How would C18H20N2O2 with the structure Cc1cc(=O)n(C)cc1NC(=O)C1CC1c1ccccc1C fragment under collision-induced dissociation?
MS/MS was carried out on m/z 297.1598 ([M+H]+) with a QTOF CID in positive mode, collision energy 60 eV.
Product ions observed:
m/z	Relative	Ion
91.055	0.36	C7H7+
94.066	0.31	C6H8N+
95.061	0.70	C5H7N2+
96.069	0.41	C5H8N2+
110.061	0.17	C6H8NO+
111.068	0.16
115.055	0.55	C9H7+
116.062	0.35	C9H8+
122.048	0.13	C6H6N2O+
123.056	0.36	C6H7N2O+
124.064	1.00	C6H8N2O+
138.080	0.36	C7H10N2O+
139.088	0.87	C7H11N2O+
141.071	0.21	C11H9+
144.058	0.41	C10H8O+
165.066	0.33	C8H9N2O2+
